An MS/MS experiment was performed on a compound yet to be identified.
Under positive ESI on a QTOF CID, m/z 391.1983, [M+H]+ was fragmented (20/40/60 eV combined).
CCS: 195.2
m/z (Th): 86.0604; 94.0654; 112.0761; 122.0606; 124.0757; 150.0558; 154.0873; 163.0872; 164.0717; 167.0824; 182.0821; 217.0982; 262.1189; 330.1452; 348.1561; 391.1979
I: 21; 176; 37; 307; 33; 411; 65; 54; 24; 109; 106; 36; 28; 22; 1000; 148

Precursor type [M+H]+; M(neutral) = 391.1983 - 1.0073 = 390.1910 Da.
At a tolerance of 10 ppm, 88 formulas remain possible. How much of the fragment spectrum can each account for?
C12H26N10O3S 0.0 ppm, 100%
C16H27FN4O6 -1.1 ppm, 99%
C19H26N4O5 +1.8 ppm, 100%
C17H31N2O6P -2.4 ppm, 100%
C14H27ClN8O3 +4.0 ppm, 99%
Rather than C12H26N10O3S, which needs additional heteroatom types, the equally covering C19H26N4O5 is selected (+1.8 ppm, RDBE 9).
Can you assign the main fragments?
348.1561 C17H22N3O5+, loss of C2H5N
167.0824 C8H11N2O2+, loss of C11H16N2O3
150.0558 C8H8NO2+, loss of C11H19N3O3
122.0606 C7H8NO+, loss of C12H19N3O4
94.0654 C6H8N+, loss of C13H19N3O5
Fragment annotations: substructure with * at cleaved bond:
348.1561 *C(=O)CCC(*)C(=O)N1CC(O)(CNC(=O)c2oc(C3CC3)nc2C)C1
167.0824 *NC(=O)c1oc(C2CC2)nc1C
150.0558 *C(=O)c1oc(C2CC2)nc1C
122.0606 *c1oc(C2CC2)nc1C
ID: Cc1nc(C2CC2)oc1C(=O)NCC1(O)CN(C(=O)C2CCC(=O)N(C)C2)C1  FORMULA: C19H26N4O5
